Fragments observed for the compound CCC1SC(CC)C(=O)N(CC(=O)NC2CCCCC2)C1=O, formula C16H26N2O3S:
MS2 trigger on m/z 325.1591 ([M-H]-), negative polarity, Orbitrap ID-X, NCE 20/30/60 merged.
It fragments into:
137.048 | 0.13 C7H7NO2-
143.053 | 0.42 C7H11OS-
166.087 | 0.14 C9H12NO2-
181.098 | 0.24 C9H13N2O2-
255.117 | 0.26 C12H19N2O2S-
267.081 | 0.20 C12H15N2O3S-
291.172 | 0.80 C16H23N2O3-
325.160 | 1.00
